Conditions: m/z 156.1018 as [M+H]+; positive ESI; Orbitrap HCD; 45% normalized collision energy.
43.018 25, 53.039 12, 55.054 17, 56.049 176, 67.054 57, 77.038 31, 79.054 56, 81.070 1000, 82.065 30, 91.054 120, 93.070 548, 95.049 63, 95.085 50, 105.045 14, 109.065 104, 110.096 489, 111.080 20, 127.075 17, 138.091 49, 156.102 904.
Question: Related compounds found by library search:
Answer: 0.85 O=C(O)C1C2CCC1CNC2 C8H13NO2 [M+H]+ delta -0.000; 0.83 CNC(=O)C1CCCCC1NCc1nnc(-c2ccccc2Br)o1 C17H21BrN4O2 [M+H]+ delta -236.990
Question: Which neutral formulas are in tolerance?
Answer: C8H13NO2 (-0.7 ppm)
Question: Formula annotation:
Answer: C8H13NO2
Question: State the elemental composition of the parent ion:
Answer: C8H14NO2+
Question: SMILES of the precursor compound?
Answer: O=C(O)C12CCC(CC1)NC2
